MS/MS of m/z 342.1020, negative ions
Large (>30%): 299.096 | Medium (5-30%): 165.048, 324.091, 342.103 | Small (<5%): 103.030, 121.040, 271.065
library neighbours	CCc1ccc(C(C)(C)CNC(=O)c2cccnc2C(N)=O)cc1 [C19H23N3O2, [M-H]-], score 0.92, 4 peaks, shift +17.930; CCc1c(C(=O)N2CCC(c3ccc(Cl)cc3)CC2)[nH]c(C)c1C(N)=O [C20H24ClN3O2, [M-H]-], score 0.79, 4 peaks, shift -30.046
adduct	[M-H]-
formula	C18H18ClN3O2
fragments	324.091 C18H15ClN3O-, 299.096 C17H16ClN2O-, 165.048 C10H10Cl-, 121.040 C6H5N2O-
neutral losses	H2O (water) to 324.091; CHNO (isocyanic acid) to 299.096
groups	amide; benzene ring; pyridine; aryl chloride
smiles	NC(=O)c1ncccc1C(=O)NCC1(c2ccc(Cl)cc2)CCC1
name	N3-{[1-(4-chlorophenyl)cyclobutyl]methyl}pyridine-2,3-dicarboxamide
instrument	Bruker timsTOF Pro 2
collision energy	20 eV
ccs	183.2
